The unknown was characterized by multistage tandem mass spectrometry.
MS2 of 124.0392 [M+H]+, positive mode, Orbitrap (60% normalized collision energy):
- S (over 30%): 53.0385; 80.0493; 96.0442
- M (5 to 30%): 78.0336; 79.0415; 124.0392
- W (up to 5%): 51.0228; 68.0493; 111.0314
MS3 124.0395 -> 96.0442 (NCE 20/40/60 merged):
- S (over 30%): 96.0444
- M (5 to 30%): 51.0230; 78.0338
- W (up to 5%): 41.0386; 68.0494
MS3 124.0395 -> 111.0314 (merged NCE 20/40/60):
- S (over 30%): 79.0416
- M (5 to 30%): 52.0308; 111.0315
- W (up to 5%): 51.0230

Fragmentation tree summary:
C6H6NO2+ -(CO)-> C5H6NO+
C6H6NO2+ -(CH)-> C5H5NO2+
{"formula": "C6H5NO2", "smiles": "O=C(O)c1ccncc1", "name": "Isonicotinic acid"}
